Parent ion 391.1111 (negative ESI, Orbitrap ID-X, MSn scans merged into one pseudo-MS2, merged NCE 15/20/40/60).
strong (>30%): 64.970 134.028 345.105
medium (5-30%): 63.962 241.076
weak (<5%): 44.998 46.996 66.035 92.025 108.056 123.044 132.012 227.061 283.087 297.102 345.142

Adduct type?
[M+HCOO]-
Candidate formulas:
C9H18F3N6O3P (-0.3 ppm), C13H22N4O3S2 (-1.3 ppm), C11H16F2N8OS (-2.0 ppm), C10H23N2O9P (-3.5 ppm); 45 CHNOPSFCl formulas within 5 ppm
Neutral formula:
C13H22N4O3S2
Elemental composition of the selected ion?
C14H23N4O5S2-
Major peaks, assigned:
345.105 C13H21N4O3S2-; 241.076 C9H13N4O2S-; 134.028 C4H8NO2S-; 64.970 HO2S-; 63.962 O2S-
Give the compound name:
N-(cyclopropylmethyl)-6-{[2-hydroxy-2-methyl-3-(methylsulfanyl)propyl]amino}pyridazine-3-sulfonamide
Inferred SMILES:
C(Nc1ccc(S(=O)(=O)NCC2CC2)nn1)C(C)(O)CSC
